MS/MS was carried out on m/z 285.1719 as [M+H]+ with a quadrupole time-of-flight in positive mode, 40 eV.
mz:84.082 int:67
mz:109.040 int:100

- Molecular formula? C16H20N4O
- The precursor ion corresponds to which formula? C16H21N4O+
- Main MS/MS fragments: 109.040 C5H5N2O+, 84.082 C5H10N+
- Key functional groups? amide; aniline nitrogen; benzene ring; piperidine; pyrazole
- Compound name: 1-(5-methyl-1H-pyrazole-4-carbonyl)-N-phenylpiperidin-3-amine
- Structure, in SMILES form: Cc1[nH]ncc1C(=O)N1CCCC(Nc2ccccc2)C1
